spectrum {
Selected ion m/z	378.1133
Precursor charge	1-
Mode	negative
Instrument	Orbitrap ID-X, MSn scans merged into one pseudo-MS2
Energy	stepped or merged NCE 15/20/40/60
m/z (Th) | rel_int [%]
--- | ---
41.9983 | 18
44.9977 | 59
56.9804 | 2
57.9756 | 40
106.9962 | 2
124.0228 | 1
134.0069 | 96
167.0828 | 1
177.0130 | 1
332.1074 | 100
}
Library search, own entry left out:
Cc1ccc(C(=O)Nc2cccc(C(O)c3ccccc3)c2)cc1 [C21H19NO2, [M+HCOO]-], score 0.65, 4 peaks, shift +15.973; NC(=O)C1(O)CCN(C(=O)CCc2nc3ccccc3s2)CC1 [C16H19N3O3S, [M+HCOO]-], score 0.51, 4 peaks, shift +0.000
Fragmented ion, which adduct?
[M+HCOO]-
Molecular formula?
C16H19N3O3S
Major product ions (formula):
332.1074 C16H18N3O3S-; 134.0069 C7H4NS-; 44.9977 CHO2-; 41.9983 CNO-
Compound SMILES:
COC(=O)N1CCC(CNC(=O)c2ccc3ncsc3c2)CC1
